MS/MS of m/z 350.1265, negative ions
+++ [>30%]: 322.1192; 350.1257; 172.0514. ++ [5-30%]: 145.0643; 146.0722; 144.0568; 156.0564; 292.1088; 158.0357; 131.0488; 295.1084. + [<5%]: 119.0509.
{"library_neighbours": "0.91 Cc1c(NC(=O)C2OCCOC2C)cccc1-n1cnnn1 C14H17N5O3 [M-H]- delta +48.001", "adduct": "[M-H]-", "formula": "C18H17N5O3", "fragments": "145.0643 C10H9O-; 144.0568 C8H6N3-; 131.0488 C9H7O-", "groups": "amide; benzene ring", "smiles": "Cc1c(NC(=O)c2ccc3c(c2)OCCCO3)cccc1-n1cnnn1", "name": "N-[2-methyl-3-(1H-1,2,3,4-tetrazol-1-yl)phenyl]-3,4-dihydro-2H-1,5-benzodioxepine-7-carboxamide", "instrument": "Bruker timsTOF Pro 2", "collision_energy": "20/40/60 eV combined", "ccs": "189.7"}
